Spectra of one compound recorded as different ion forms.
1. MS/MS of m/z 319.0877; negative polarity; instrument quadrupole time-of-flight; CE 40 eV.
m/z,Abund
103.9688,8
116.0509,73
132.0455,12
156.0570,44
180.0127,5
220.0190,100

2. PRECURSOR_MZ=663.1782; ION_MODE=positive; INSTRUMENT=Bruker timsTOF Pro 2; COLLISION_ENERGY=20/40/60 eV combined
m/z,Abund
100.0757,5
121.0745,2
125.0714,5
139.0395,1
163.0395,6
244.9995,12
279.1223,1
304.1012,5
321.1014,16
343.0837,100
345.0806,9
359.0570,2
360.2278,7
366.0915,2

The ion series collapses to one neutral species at 320.0950 from 319.0877 as [M-H]-, 320.0945 from 663.1782 as [2M+Na]+.
formula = C14H16N4O3S
fragments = from the [2M+Na]+ precursor, 343.0837 C14H16N4NaO3S+; 125.0714 C6H9N2O+
smiles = Cc1cccc(S(=O)(=O)Nc2nnc(CC(C)C)o2)c1C#N
name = 2-cyano-3-methyl-N-[5-(2-methylpropyl)-1,3,4-oxadiazol-2-yl]benzene-1-sulfonamide
